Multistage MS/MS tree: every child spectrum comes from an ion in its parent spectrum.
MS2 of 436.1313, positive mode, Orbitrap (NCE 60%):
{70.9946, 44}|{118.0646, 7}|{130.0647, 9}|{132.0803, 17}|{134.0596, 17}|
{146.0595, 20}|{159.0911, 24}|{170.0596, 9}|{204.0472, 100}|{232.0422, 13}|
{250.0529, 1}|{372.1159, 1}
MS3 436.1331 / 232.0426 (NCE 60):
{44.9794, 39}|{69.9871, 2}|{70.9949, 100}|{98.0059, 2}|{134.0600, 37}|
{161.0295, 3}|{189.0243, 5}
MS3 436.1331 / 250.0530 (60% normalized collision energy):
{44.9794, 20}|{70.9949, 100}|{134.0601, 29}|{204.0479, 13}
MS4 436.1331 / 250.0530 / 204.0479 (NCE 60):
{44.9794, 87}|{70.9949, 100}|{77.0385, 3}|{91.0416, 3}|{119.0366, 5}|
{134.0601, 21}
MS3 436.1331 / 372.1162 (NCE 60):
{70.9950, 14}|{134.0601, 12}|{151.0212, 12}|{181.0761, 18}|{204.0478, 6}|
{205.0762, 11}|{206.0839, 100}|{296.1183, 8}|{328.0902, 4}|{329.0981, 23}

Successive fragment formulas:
C23H22N3O4S+, minus C11H12N2O2 gives C12H10NO2S+
C23H22N3O4S+, minus CH4O3 gives C22H18N3OS+
ADDUCT	[M+H]+
FORMULA	C23H21N3O4S
SMILES	COc1cccc(-c2nc(CC(=O)NC(Cc3c[nH]c4ccccc34)C(=O)O)cs2)c1
